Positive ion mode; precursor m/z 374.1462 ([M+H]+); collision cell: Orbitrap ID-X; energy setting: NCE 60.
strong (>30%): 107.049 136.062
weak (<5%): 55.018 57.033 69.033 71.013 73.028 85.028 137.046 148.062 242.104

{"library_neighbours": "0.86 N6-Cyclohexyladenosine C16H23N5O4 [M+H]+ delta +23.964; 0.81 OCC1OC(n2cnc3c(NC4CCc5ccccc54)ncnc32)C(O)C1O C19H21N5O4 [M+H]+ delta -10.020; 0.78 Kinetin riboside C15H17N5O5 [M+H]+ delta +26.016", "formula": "C17H19N5O5", "precursor_ion": "C17H20N5O5+", "diagnostic_ions": "136.062 = protonated adenine; 107.049 = hydroxybenzyl", "class": "Nucleosides, nucleotides, and analogues > Purine nucleosides", "np_class": "Carbohydrates; Nucleosides; Purine nucleos(t)ides", "name": "N6-(4-Hydroxybenzyl)-adenosine", "smiles": "OCC1OC(n2cnc3c(NCc4ccc(O)cc4)ncnc32)C(O)C1O", "reported_from": "Solanum lycopersicum, Gastrodia elata"}
